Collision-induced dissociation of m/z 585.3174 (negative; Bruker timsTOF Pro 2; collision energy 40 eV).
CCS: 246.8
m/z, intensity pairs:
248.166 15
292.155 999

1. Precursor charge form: [2M-H]-
2. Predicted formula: C16H23NO4
3. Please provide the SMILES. CC(C)c1occc1C(=O)N1CCC(CCC(=O)O)CC1
